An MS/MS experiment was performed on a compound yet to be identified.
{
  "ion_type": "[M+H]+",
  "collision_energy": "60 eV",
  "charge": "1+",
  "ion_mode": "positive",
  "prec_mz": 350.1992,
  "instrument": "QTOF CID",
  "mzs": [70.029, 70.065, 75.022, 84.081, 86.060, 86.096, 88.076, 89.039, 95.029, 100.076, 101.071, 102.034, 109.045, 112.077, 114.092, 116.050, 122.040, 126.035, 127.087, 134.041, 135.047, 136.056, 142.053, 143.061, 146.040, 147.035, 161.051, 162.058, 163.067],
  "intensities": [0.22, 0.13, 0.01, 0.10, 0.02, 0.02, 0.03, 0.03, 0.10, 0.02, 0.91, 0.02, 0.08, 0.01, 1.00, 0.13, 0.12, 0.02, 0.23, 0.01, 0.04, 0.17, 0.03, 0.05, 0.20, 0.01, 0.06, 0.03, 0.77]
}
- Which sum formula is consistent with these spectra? C17H24FN5O2
- Putative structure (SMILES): C(#N)c1c(F)cccc1NCCNC(=O)N(C)CCN1CCOCC1
